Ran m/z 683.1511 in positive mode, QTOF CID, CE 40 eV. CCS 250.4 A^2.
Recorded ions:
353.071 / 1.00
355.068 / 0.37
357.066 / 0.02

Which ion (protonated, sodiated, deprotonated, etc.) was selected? [2M+Na]+
State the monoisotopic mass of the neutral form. 330.0805
Elemental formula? C14H19ClN2O3S
